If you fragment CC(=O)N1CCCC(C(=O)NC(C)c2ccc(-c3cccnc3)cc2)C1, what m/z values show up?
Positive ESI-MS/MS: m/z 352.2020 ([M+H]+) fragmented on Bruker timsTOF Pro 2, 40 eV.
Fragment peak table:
- +++ (above 30% of base peak): 182.0971 [C13H12N+]
- ++ (5-30%): 112.0761 [C6H10NO+], 167.0737 [C12H9N+]
- + (below 5%): 126.0918 [C7H12NO+], 154.0869 [C8H12NO2+], 180.0813 [C13H10N+]
CCS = 187.5
